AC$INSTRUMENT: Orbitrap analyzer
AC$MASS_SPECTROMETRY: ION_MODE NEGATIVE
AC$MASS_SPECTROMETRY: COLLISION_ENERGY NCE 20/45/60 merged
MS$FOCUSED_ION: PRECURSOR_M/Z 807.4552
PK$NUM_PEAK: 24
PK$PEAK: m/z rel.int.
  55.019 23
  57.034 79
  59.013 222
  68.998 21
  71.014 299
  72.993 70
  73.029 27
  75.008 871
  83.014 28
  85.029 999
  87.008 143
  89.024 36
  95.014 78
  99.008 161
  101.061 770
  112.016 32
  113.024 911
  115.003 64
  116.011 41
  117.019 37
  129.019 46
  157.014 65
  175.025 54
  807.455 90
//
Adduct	[M-H]-
Formula	C43H68O14
Smiles	CCC(C)C(=O)OC1C(O)C2(COC(C)=O)C(O)CC3(C)C(=CCC4C5(C)CCC(OC6OC(C(=O)O)C(O)C(O)C6O)C(C)(CO)C5CCC43C)C2CC1(C)C
Name	Gymnemic acid II
